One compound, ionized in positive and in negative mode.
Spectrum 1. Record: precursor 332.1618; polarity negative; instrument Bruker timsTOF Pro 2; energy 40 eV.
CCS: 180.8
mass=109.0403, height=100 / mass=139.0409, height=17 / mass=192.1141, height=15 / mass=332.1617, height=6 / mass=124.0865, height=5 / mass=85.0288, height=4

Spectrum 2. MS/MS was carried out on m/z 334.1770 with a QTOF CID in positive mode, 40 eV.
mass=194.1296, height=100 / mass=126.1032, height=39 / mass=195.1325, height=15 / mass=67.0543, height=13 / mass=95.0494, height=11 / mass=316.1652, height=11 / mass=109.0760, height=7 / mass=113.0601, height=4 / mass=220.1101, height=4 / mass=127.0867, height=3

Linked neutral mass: 333.1691 from 332.1618 as [M-H]-; 333.1697 from 334.1770 as [M+H]+
1. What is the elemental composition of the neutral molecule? C17H23N3O4
2. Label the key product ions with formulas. from the [M-H]- precursor, 192.1141 C10H14N3O-, 139.0409 C7H7O3-, 124.0865 C6H10N3-, 109.0403 C5H5N2O-, 85.0288 C4H5O2-
3. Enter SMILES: O=C(O)C1CCC(C(=O)N2CCCC(c3noc(C4CC4)n3)C2)C1
4. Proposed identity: rac-(1R,3S)-3-[3-(5-cyclopropyl-1,2,4-oxadiazol-3-yl)piperidine-1-carbonyl]cyclopentane-1-carboxylic acid
